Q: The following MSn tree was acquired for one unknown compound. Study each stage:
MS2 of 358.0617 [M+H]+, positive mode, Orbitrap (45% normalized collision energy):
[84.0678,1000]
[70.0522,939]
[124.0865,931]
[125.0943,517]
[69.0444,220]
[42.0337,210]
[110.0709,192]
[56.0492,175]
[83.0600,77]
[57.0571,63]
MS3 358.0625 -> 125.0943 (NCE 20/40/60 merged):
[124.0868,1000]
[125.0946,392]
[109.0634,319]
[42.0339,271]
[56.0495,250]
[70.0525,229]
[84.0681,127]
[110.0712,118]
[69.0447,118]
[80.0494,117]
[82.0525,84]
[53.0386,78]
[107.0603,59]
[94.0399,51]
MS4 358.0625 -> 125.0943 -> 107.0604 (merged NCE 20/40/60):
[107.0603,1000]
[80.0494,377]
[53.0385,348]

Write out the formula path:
C14H17ClN3O4S+ -(C8H6ClO4S)-> C6H11N3+ -(H4N)-> C6H7N2+
Q: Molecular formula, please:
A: C14H16ClN3O4S
Q: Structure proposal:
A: CCc1nn(C)cc1NS(=O)(=O)c1cc2c(cc1Cl)OCCO2
Q: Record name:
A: 7-chloro-N-(3-ethyl-1-methyl-1H-pyrazol-4-yl)-2,3-dihydro-1,4-benzodioxine-6-sulfonamide
